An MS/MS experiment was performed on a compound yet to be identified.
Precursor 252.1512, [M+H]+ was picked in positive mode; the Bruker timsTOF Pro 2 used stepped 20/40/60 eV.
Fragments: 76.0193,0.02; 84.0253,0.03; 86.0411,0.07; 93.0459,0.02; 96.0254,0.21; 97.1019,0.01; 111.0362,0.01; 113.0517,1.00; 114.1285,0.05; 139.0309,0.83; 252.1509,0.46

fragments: 139.0309 C6H4FN2O+; 114.1285 C7H16N+; 113.0517 C5H6FN2+; 96.0254 C5H3FN+
formula: C13H18FN3O
groups: urea; pyridine; aryl fluoride
smiles: c1(NC(=O)NC2CCCCCC2)cncc(F)c1
